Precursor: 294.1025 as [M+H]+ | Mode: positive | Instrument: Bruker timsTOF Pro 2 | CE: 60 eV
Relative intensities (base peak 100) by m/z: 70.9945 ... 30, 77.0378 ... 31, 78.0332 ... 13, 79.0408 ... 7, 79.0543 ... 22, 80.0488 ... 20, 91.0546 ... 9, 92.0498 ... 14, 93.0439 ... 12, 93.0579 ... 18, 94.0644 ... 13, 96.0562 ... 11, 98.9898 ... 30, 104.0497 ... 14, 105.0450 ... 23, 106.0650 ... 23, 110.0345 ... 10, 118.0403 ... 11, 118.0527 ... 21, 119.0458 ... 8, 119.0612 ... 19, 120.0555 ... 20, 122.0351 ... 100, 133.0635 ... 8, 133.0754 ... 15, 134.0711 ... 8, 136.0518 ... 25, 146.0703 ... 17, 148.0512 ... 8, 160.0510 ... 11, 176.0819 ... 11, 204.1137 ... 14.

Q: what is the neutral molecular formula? C12H15N5O2S. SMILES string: Cc1nnsc1C(=O)Nc1cc(C2CCOCC2)[nH]n1.
